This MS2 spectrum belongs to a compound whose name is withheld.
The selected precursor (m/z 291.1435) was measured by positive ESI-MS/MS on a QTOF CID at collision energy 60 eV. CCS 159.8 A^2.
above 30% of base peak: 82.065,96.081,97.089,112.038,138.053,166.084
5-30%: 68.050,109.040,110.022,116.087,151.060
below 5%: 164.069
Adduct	[M+H]+
Neutral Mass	290.1354
Precursor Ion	C12H18F3N4O+
Fragments	166.084 C7H11F3N+, 138.053 C5H7F3N+, 97.089 C6H11N+, 96.081 C6H10N+, 82.065 C5H8N+
Formula	C12H17F3N4O
Rdbe	5
Groups	amide; tertiary amine; piperidine; pyrazole; trifluoromethyl
Smiles	FC(F)(F)C1CCC(NC(=O)c2cc(C)n[nH]2)CN1C
